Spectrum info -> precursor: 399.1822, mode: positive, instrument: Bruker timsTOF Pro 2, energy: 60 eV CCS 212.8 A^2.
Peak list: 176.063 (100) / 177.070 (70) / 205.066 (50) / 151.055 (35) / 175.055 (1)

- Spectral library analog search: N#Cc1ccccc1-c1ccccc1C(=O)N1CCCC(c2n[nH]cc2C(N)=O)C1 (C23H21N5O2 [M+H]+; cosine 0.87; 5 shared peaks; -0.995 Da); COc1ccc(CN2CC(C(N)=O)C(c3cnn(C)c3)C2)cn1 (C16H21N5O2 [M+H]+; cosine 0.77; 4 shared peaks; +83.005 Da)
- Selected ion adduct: [M+H]+
- So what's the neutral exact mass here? 398.1743
- what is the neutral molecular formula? C24H22N4O2
- MS2 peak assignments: 205.066 C15H9O+, 177.070 C14H9+, 176.063 C14H8+
- Candidate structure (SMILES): NC(=O)c1cc(C2CCCN(C(=O)c3ccc(C#Cc4ccccc4)cc3)C2)n[nH]1
- Identify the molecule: 3-{1-[4-(2-phenylethynyl)benzoyl]piperidin-3-yl}-1H-pyrazole-5-carboxamide
